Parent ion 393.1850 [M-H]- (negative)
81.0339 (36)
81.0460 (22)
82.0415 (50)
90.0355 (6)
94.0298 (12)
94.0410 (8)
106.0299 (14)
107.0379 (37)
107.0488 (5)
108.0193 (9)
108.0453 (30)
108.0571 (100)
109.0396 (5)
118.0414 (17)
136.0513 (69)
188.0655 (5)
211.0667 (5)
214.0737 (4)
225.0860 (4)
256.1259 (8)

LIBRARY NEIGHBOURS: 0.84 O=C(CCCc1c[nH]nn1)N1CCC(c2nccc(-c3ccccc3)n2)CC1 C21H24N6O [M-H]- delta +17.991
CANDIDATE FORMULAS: C21H23FN6O (+1.4 ppm), C20H27FN2O5 (+4.8 ppm), C18H33ClFN2O2P (-7.5 ppm); 86 CHNOPSFCl formulas within 10 ppm
FORMULA: C21H23FN6O
PRECURSOR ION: C21H22FN6O-
GROUPS: amide, benzene ring, piperidine, pyrimidine, aryl fluoride
SMILES: O=C(CCCc1c[nH]nn1)N1CCC(c2nccc(-c3ccc(F)cc3)n2)CC1
NAME: 1-{4-[4-(4-fluorophenyl)pyrimidin-2-yl]piperidin-1-yl}-4-(1H-1,2,3-triazol-4-yl)butan-1-one
INSTRUMENT: Bruker timsTOF Pro 2
COLLISION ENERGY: 60 eV
CCS: 193.8
